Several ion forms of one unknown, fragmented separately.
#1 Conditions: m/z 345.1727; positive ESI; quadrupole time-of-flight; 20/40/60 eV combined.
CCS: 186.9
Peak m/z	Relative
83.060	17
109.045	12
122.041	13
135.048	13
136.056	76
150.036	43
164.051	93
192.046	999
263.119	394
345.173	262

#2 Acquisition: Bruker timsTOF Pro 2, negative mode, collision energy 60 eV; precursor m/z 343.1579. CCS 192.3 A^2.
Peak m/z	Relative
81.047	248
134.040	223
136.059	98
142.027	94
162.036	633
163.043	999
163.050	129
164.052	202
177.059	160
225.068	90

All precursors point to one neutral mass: 344.1654 from 345.1727 as [M+H]+; 344.1652 from 343.1579 as [M-H]-.
Question: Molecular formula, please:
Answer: C18H21FN4O2
Question: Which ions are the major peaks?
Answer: from the [M+H]+ precursor, 263.119 C14H16FN2O2+; 192.046 C10H7FNO2+; 164.051 C9H7FNO+; 150.036 C8H5FNO+; 136.056 C8H7FN+
Question: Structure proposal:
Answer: C1CC(=O)Nc2cc(F)c(C(=O)NCC(C)Cn3ccnc3C)cc21
